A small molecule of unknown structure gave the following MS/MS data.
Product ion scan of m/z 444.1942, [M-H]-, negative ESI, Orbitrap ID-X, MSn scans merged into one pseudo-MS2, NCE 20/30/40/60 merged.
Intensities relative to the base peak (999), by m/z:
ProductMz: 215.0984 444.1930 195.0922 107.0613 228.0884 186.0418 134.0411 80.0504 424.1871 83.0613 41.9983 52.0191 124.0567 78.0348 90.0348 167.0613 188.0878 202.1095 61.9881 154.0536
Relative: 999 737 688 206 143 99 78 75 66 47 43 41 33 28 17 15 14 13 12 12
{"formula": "C24H24FN7O", "class": "Imidazoles", "smiles": "Cc1cc(F)c(C(=O)Nc2cccc(-c3nncn3C(C)C)n2)cc1-n1cnc(C2CC2)c1", "name": "Selonsertib"}
